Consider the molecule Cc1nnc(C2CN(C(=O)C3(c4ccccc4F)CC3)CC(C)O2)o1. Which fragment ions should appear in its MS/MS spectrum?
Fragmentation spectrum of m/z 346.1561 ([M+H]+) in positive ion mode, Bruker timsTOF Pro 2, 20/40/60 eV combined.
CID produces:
# tall [above 30% of base peak]
115.0546 [C9H7+], 135.0611 [C9H8F+]
# medium [5-30%]
109.0451 [C7H6F+], 133.0455 [C9H6F+], 163.0562 [C10H8FO+], 346.1568 [C18H21FN3O3+]
# short [below 5%]
220.1135 [C13H15FNO+]
CCS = 173.9
